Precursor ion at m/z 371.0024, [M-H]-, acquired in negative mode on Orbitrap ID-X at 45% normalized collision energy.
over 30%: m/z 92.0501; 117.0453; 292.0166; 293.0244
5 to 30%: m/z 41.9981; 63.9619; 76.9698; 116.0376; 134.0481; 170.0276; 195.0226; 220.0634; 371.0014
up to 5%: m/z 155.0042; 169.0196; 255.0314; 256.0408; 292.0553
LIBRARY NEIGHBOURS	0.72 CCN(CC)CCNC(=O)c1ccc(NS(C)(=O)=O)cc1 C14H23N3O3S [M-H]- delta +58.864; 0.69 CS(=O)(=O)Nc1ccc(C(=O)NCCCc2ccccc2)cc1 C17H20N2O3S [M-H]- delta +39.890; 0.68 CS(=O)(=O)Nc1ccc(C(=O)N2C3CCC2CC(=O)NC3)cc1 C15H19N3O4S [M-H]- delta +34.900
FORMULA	C15H14Cl2N2O3S
FRAGMENTS	293.0244 C14H11Cl2N2O-; 292.0166 C14H10Cl2N2O-; 117.0453 C7H5N2-
RDBE	9
CLASS	Benzoic acids and derivatives
SMILES	CS(=O)(=O)Nc1ccc(C(=O)NCc2ccc(Cl)cc2Cl)cc1
